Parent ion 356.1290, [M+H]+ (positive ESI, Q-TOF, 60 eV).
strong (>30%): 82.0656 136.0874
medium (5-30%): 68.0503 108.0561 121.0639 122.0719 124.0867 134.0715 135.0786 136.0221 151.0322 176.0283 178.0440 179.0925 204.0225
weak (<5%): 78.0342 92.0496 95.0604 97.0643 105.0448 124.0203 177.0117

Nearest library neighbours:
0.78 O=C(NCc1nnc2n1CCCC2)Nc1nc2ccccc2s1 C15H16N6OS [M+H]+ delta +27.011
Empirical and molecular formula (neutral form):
C16H17N7OS
Groups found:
urea, pyridine, thiazole
What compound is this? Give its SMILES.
Cn1c(CNC(=O)Nc2nc(-c3cccnc3)cs2)nnc1C1CC1
Q: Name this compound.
3-[(5-cyclopropyl-4-methyl-4H-1,2,4-triazol-3-yl)methyl]-1-[4-(pyridin-3-yl)-1,3-thiazol-2-yl]urea
